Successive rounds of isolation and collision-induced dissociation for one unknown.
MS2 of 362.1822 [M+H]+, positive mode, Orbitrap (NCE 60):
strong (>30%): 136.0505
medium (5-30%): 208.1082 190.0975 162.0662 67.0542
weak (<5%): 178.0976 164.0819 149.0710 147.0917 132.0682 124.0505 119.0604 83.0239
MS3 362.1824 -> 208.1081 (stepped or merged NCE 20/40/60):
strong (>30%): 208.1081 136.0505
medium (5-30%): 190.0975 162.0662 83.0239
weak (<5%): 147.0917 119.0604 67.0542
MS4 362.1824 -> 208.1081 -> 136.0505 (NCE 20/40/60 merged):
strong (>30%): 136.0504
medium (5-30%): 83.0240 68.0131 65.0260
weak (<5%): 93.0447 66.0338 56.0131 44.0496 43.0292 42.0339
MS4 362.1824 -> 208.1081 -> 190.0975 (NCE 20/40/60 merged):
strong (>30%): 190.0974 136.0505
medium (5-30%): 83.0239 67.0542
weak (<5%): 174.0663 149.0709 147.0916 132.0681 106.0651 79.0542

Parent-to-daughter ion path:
C17H24N5O4+ -(C7H10N2O2)-> C10H14N3O2+ -(C4H8O)-> C6H6N3O+
C17H24N5O4+ -(C7H10N2O2)-> C10H14N3O2+ -(H2O)-> C10H12N3O+
FORMULA	C17H23N5O4
SMILES	c1(C2CCCOC2)cc(NC(=O)C(=O)Nc2cc(C(C)C)on2)n(C)n1
